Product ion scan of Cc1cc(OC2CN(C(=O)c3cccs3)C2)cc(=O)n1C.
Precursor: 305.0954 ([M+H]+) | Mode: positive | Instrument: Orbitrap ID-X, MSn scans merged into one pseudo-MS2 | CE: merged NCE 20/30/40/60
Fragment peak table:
305.0958 292 C15H17N2O3S+
178.0863 110 C10H12NO2+
166.0322 252 C8H8NOS+
152.0706 130 C8H10NO2+
140.0706 63 C7H10NO2+
110.9899 999 C5H3OS+
110.0059 45 C5H4NS+
82.9949 88 C4H3S+
